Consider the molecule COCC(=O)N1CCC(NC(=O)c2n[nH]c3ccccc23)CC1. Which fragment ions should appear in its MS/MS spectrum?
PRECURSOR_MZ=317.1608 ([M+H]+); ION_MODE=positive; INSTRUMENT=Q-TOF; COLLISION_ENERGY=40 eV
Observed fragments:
156.1022 10
145.0400 100
128.1075 9
102.0551 9
98.0968 19
96.0810 21
84.0810 8
82.0651 7
Collision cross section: 174.5
